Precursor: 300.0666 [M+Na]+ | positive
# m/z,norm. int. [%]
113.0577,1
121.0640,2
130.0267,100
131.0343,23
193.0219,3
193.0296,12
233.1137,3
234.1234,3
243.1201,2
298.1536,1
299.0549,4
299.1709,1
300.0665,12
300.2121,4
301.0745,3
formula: C14H15NO3S
fragments: 193.0296 C8H10NaO2S+; 131.0343 C6H6NNaO+; 130.0267 C6H5NNaO+
smiles: Cc1ccc(S(=O)(=O)Nc2ccccc2O)c(C)c1
instrument: Bruker timsTOF Pro 2
collision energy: 20 eV
ccs: 169.8
